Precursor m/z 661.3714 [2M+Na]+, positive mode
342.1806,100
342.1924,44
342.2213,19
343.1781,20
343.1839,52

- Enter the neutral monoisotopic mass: 319.1896
- Empirical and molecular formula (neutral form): C17H25N3O3
- MS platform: Bruker timsTOF Pro 2
- CE: 20 eV
- CCS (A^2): 247.4
